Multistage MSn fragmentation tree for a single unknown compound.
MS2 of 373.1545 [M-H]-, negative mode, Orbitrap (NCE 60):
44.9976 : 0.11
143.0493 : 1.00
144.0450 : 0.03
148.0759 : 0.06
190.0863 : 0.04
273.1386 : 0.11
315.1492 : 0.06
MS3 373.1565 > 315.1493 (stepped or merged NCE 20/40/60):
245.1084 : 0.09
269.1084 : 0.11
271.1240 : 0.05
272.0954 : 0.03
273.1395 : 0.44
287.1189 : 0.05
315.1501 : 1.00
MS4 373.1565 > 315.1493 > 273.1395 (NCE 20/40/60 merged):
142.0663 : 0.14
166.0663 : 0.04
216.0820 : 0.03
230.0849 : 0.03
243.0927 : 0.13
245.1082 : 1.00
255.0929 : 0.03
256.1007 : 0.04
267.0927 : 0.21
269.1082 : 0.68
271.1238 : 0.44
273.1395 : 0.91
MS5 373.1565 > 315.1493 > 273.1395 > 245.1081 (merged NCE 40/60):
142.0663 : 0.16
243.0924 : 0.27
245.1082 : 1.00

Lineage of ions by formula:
C23H21N2O3- -(C2H2O2)-> C21H19N2O- -(C2H2O)-> C19H17N2- -(C2H4)-> C17H13N2-
From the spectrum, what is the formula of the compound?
C23H22N2O3
Assigned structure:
CC(=O)N1CCCc2ccc(NC(=O)COc3ccc4ccccc4c3)cc21
